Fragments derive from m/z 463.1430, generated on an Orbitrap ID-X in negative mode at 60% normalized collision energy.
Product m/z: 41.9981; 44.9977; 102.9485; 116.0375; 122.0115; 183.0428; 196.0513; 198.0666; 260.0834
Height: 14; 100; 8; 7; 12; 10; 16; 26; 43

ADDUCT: [M+HCOO]-
NEUTRAL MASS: 418.1441
PRECURSOR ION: C24H20FN4O5-
FRAGMENTS: 198.0666 C11H8N3O-, 196.0513 C11H6N3O-, 122.0115 C5H2N2O2-, 116.0375 C7H4N2-, 41.9981 CNO-
DIAGNOSTIC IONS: 41.9981 = cyanate
FORMULA: C23H19FN4O3
RDBE: 16
GROUPS: amide, lactam, benzene ring, aryl fluoride, alkyne
SMILES: C#CCNC(=O)c1cccc(-c2noc(C3CC(=O)N(C)C3c3ccc(F)cc3)n2)c1
